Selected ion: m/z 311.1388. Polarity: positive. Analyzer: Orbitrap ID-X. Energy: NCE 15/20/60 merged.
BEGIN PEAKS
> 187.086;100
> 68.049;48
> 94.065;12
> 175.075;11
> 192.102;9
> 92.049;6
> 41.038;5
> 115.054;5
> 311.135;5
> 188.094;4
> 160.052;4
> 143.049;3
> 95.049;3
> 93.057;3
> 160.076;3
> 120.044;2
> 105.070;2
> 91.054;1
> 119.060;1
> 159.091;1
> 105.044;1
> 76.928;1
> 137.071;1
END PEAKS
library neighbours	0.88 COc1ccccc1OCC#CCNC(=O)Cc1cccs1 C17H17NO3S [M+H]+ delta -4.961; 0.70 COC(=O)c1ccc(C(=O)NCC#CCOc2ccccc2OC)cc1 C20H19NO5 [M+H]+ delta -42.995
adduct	[M+H]+
formula	C18H18N2O3
fragments	192.102 C11H14NO2+, 187.086 C11H11N2O+, 175.075 C11H11O2+, 94.065 C6H8N+, 68.049 C4H6N+
rdbe	11
groups	methoxy, urea, benzene ring, alkyne
smiles	COc1ccccc1OCC#CCNC(=O)Nc1ccccc1
